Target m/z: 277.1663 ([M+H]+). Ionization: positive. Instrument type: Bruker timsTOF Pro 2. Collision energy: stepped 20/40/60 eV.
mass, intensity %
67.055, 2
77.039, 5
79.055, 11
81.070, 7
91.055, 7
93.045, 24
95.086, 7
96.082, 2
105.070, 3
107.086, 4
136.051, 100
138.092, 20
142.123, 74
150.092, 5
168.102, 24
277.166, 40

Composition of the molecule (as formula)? C14H20N4O2. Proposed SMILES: O=C(NCc1ncccn1)N1CCC2(CCOCC2)C1. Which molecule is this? N-[(pyrimidin-2-yl)methyl]-8-oxa-2-azaspiro[4.5]decane-2-carboxamide.
